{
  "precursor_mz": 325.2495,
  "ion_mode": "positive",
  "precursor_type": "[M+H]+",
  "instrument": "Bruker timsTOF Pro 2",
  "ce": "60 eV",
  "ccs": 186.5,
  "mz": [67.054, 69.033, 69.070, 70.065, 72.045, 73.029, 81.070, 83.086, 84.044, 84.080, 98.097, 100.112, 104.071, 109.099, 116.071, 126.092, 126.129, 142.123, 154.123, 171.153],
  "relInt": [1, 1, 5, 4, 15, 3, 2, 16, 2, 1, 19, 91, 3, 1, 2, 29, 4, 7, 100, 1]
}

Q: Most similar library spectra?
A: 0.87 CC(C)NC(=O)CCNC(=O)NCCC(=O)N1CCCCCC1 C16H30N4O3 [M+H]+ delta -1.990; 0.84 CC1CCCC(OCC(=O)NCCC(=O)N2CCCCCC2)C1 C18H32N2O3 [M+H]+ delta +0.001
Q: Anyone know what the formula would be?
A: C18H32N2O3
Q: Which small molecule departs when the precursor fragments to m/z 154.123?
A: C9H17NO2
Q: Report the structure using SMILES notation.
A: CCC(OC1CCCC1)C(=O)NCCC(=O)N1CCCCCC1
